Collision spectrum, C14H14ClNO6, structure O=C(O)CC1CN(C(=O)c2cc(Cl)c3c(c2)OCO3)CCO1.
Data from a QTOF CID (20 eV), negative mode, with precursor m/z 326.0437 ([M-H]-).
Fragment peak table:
<pre>
154.9899[109] "C7H4ClO2-";
198.9812[1000];
242.0241[104] "C10H9ClNO4-";
326.0403[45]
</pre>
